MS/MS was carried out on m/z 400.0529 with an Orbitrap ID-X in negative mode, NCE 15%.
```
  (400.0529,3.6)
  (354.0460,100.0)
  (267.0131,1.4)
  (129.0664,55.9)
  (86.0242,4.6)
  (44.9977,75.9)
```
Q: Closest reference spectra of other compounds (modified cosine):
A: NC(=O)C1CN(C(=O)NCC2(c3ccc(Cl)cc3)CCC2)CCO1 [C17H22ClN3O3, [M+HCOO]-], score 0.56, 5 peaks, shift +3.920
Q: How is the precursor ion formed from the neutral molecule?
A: [M+HCOO]-
Q: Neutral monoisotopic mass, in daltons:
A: 355.0532
Q: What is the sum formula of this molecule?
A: C14H18BrN3O3
Q: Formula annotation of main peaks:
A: 354.0460 C14H17BrN3O3-, 129.0664 C5H9N2O2-, 86.0242 C3H4NO2-
Q: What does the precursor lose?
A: CH2O2 (formic acid from the adduct) to 354.0460
Q: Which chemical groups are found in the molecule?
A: amide, urea, benzene ring, morpholine, aryl bromide
Q: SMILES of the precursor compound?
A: CC(NC(=O)N1CCOC(C(N)=O)C1)c1ccc(Br)cc1
